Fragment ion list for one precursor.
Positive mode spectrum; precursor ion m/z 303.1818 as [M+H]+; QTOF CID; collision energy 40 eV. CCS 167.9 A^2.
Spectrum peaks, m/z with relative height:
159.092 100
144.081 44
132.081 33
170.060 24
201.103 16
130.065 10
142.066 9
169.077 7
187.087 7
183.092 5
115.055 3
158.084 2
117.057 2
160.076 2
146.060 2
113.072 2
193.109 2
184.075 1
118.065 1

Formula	C16H22N4O2
Smiles	CNCCC(=O)NC(Cc1c[nH]c2ccccc12)C(=O)NC
